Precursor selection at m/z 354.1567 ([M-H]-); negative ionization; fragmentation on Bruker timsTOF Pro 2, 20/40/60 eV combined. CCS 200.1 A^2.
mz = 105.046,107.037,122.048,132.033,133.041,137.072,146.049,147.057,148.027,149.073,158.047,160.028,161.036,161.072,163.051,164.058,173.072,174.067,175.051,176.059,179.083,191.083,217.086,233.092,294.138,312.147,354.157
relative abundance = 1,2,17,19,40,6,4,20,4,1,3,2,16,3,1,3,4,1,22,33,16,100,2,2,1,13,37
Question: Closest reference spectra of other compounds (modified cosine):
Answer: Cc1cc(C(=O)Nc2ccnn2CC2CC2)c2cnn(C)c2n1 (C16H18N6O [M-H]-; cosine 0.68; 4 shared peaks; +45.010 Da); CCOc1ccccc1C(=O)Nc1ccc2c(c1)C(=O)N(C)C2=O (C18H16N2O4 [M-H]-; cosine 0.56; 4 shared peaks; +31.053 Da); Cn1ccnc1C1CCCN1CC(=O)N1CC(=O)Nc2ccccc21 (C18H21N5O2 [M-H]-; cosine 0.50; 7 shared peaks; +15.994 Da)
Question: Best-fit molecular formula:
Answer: C18H21N5O3
Question: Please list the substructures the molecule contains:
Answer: amide; methoxy; aniline nitrogen; benzene ring; pyrazole
Question: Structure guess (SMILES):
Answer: COc1ccc(NC(C)=O)c(NCc2cc(-c3cnn(C)c3C)no2)c1
